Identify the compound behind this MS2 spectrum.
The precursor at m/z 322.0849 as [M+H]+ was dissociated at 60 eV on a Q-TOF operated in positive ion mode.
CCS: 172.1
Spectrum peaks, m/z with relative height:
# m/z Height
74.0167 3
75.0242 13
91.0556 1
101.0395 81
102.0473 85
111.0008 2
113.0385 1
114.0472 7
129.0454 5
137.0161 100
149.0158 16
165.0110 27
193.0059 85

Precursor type [M+H]+; M(neutral) = 322.0849 - 1.0073 = 321.0776 Da.
72 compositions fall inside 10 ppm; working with C16H16ClNO4 (+2.6 ppm; RDBE 9).
Product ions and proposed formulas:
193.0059 C10H6ClO2+, loss of C6H11NO2
165.0110 C9H6ClO+, loss of C7H11NO3
137.0161 C8H6Cl+, loss of C8H11NO4
102.0473 C8H6+, loss of C8H11ClNO4
101.0395 C8H5+, loss of C8H12ClNO4
Confirmed: Cc1c(C(=O)N2CCC(C)(C(=O)O)C2)oc2c(Cl)cccc12 (C16H16ClNO4).
